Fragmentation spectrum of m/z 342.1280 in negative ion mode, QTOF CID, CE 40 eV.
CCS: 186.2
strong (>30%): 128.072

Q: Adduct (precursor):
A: [M-H]-
Q: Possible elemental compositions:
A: C10H25N5O4S2 (+1.4 ppm), C15H19F2N3O4 (+2.7 ppm), C15H19F6NO (-5.3 ppm), C14H22F4NO2P (+8.3 ppm), C14H27ClFNO3S (-9.2 ppm); 59 CHNOPSFCl formulas within 10 ppm
Q: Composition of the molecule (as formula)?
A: C15H19F2N3O4
Q: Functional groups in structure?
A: carboxylic acid; urea; pyridine; piperidine
Q: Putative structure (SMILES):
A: O=C(O)C1CCN(C(=O)NCc2cccnc2OCC(F)F)CC1
Q: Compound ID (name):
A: 1-({[2-(2,2-difluoroethoxy)pyridin-3-yl]methyl}carbamoyl)piperidine-4-carboxylic acid
